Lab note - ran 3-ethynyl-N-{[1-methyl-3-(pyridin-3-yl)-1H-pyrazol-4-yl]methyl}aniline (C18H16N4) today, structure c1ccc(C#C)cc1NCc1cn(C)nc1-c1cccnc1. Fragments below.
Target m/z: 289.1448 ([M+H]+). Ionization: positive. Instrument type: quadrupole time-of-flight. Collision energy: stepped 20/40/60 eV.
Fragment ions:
+++ [>30%]	172.0877	289.1454
++ [5-30%]	79.0418	105.0450	130.0622	131.0612	142.0531	143.0613	145.0766	157.0644	158.0710	160.0877
